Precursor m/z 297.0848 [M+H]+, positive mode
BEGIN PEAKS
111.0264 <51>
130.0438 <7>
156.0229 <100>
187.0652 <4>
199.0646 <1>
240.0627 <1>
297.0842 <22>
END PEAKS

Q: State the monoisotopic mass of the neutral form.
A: 296.0766
Q: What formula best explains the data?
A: C12H16N4OS2
Q: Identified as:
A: 3-(5-ethyl-1,3,4-thiadiazol-2-yl)-1-methyl-1-[(5-methylthiophen-2-yl)methyl]urea
Q: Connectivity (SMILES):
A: CCc1nnc(NC(=O)N(C)Cc2ccc(C)s2)s1
Q: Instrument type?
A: Bruker timsTOF Pro 2
Q: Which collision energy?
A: 20 eV
Q: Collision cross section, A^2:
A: 168.0
